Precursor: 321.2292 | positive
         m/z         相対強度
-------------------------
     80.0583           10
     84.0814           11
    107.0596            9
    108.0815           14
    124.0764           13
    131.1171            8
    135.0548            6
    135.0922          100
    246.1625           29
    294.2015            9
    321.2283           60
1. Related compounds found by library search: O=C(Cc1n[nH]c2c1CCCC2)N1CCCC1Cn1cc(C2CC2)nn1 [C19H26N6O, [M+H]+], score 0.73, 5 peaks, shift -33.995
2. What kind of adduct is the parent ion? [M+H]+
3. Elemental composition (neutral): C17H28N4O2
4. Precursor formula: C17H29N4O2+
5. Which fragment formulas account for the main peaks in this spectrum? 135.0922 C8H11N2+, 124.0764 C7H10NO+, 108.0815 C7H10N+
6. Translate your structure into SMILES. CC1C(N(C)CCO)CCN1C(=O)Cc1cnn2c1CCCC2
7. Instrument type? Bruker timsTOF Pro 2
8. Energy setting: 20/40/60 eV combined
9. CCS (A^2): 212.9
